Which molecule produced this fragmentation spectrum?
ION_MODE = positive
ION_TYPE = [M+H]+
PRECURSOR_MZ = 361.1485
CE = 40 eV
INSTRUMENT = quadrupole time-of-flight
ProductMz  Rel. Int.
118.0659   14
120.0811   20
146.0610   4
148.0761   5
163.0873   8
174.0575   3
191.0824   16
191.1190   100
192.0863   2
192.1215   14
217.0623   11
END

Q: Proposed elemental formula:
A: C15H19F3N4O3
Q: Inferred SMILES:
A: CCNC(=O)c1ccc(C)c(NCC(=O)NC(=O)NCC(F)(F)F)c1
